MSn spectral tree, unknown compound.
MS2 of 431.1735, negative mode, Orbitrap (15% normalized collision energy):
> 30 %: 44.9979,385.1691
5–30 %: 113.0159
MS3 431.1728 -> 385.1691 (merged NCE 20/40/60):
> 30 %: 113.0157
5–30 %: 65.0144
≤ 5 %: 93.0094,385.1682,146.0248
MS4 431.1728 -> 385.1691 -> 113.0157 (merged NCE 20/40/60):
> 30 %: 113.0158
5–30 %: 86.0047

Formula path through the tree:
C21H24FN4O5- -(CH2O2)-> C20H22FN4O3- -(C16H20N2O2)-> C4H2FN2O-
Adduct: [M+HCOO]-
Formula: C20H23FN4O3
Smiles: COc1cccc(NC(=O)N2CC3CCCC3(COc3ncc(F)cn3)C2)c1
